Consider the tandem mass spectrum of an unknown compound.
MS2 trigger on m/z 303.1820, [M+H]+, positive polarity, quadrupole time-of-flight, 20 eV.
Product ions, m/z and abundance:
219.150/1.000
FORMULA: C16H22N4O2
SMILES: COc1cccc(N2CCN(C(C)c3nnc(C)o3)CC2)c1
NAME: 1-(3-methoxyphenyl)-4-[1-(5-methyl-1,3,4-oxadiazol-2-yl)ethyl]piperazine
